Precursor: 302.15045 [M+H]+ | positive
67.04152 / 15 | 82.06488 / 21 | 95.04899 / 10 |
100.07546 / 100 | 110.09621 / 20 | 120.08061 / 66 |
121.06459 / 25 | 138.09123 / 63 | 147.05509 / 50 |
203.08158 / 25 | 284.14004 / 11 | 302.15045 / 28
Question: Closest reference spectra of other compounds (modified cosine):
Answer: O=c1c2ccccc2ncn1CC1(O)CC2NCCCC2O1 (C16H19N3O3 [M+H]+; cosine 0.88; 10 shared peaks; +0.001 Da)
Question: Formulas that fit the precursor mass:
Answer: C11H22F3N3OS (-1.3 ppm), C16H19N3O3 (+1.8 ppm), C14H24NO4P (-3.7 ppm); 15 CHNOPSFCl formulas within 5 ppm
Question: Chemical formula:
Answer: C16H19N3O3
Question: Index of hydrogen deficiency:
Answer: 9
Question: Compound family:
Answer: Organoheterocyclic compounds > Diazanaphthalenes
Question: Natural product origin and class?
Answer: Alkaloids; Anthranilic acid alkaloids; Quinazoline alkaloids
Question: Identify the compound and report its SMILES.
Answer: O=C(CC1NCCCC1O)Cn1cnc2ccccc2c1=O
Question: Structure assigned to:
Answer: Febrifugine
Question: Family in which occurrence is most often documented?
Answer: Hydrangeaceae
Question: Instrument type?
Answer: Orbitrap ID-X, MSn scans merged into one pseudo-MS2
Question: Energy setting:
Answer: stepped or merged NCE 20/30/40/60
